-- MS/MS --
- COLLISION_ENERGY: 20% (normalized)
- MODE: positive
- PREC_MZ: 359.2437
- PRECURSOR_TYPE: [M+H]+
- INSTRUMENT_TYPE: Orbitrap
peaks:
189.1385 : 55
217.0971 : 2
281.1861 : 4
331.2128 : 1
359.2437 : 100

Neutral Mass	358.2369
Precursor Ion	C20H31N4O2+
Fragments	189.1385 C12H17N2+
Formula	C20H30N4O2
Rdbe	8
Groups	amide, tertiary amine, aniline nitrogen, benzene ring, piperidine
Smiles	CC(=O)NC1CCCN(C(=O)CN2CCCN(c3ccccc3)CC2)C1
